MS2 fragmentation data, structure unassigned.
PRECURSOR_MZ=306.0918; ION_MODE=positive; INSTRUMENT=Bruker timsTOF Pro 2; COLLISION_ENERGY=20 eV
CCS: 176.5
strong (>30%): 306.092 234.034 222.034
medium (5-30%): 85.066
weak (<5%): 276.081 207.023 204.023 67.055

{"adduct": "[M+H]+", "precursor_ion": "C14H16N3O3S+", "formula": "C14H15N3O3S", "groups": "carboxylic acid; pyrazole; thiazole", "smiles": "O=C(O)c1cnc(C=Cc2ccnn2C2CCOCC2)s1"}
